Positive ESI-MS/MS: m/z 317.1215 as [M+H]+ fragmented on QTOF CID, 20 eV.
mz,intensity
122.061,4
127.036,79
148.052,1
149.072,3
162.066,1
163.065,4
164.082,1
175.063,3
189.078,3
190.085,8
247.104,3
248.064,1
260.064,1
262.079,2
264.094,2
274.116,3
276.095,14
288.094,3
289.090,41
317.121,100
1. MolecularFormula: C16H14F2N4O
2. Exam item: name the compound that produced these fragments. N-cyclopropyl-N-[(2,6-difluorophenyl)methyl]-3-methyl-[1,2]oxazolo[5,4-d]pyrimidin-4-amine
3. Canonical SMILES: Cc1noc2ncnc(N(Cc3c(F)cccc3F)C3CC3)c12
